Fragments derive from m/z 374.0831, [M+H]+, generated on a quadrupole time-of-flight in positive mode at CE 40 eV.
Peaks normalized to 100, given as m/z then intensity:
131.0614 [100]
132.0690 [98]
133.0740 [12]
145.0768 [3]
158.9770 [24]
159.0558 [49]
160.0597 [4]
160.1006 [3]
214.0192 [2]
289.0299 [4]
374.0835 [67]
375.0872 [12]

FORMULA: C19H17Cl2N3O
GROUPS: amide, benzene ring, pyridine, aryl chloride
NAME: N-cyclopropyl-N-[(3,4-dichlorophenyl)methyl]-2-{1H-pyrrolo[2,3-b]pyridin-3-yl}acetamide
SMILES: O=C(Cc1c[nH]c2ncccc12)N(Cc1ccc(Cl)c(Cl)c1)C1CC1
